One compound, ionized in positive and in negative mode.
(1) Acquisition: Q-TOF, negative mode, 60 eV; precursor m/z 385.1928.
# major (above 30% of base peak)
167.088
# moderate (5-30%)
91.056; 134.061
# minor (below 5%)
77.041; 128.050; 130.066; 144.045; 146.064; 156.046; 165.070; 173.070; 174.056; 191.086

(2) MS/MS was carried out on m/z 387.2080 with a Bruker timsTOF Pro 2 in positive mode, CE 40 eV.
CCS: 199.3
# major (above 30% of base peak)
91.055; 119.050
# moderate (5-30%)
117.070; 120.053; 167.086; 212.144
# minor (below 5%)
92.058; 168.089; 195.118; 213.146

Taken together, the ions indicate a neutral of 386.2001 from 385.1928 as [M-H]-, 386.2007 from 387.2080 as [M+H]+.
Q: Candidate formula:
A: C25H26N2O2
Q: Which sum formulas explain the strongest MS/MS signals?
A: from the [M-H]- precursor, 173.070 C10H9N2O-, 167.088 C13H11-, 144.045 C9H6NO-, 134.061 C8H8NO-, 91.056 C7H7-
Q: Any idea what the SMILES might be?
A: Cc1ccccc1C(=O)NCC(=O)NCCC(c1ccccc1)c1ccccc1
